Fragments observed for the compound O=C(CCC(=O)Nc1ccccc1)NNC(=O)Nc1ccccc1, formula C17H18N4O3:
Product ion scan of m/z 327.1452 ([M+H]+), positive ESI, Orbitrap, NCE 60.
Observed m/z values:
mz,Abund,Annotation
115.0500,999,C4H7N2O2+
94.0649,625,C6H8N+
120.0442,602,C7H6NO+
176.0706,571,C10H10NO2+
148.0755,480,C9H10NO+
87.0551,393,C3H7N2O+
55.0177,257,C3H3O+
92.0492,181,C6H6N+
95.0489,100,
120.0806,97,C8H10N+
59.0238,82,CH3N2O+
130.0650,76,C9H8N+
